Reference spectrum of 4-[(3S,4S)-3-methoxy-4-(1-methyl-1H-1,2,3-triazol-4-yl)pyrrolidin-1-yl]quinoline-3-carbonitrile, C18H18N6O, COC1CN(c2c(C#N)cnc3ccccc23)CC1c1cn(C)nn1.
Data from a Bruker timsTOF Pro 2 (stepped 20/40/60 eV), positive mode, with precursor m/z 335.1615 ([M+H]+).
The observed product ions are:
94.066 (Intensität 4)
106.066 (Intensität 3)
154.053 (Intensität 11) <C10H6N2+>
155.060 (Intensität 7) <C10H7N2+>
168.067 (Intensität 3) <C11H8N2+>
170.072 (Intensität 4) <C10H8N3+>
180.060 (Intensität 4)
181.064 (Intensität 23)
182.072 (Intensität 39) <C11H8N3+>
194.072 (Intensität 3) <C12H8N3+>
196.087 (Intensität 3) <C12H10N3+>
206.075 (Intensität 3)
207.084 (Intensität 3)
208.087 (Intensität 4) <C13H10N3+>
220.088 (Intensität 3) <C14H10N3+>
226.098 (Intensität 3) <C13H12N3O+>
232.085 (Intensität 5)
233.086 (Intensität 12)
234.099 (Intensität 9)
335.162 (Intensität 100) <C18H19N6O+>
